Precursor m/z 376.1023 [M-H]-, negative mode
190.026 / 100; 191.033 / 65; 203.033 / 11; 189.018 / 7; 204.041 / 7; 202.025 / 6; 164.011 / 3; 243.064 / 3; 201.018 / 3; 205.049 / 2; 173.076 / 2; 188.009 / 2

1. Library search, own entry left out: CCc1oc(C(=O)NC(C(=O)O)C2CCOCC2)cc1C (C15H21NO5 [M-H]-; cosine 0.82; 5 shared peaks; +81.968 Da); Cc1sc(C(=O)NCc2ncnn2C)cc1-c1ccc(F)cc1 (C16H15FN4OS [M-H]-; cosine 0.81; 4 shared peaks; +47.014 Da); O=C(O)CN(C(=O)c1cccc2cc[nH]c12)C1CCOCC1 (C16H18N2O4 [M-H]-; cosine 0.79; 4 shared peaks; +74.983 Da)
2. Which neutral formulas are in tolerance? C17H22F3NOS2 (+0.2 ppm), C19H20FNO4S (-0.3 ppm), C16H18F3NO6 (+2.5 ppm), C15H19F3N3O3P (-5.4 ppm), C15H20FNO9 (-7.0 ppm); 117 CHNOPSFCl formulas within 10 ppm
3. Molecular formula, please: C19H20FNO4S
4. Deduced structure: Cc1cc(C(=O)N(CC(=O)O)C2CCOCC2)sc1-c1ccc(F)cc1
5. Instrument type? Bruker timsTOF Pro 2
6. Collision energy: 60 eV
7. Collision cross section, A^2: 197.5
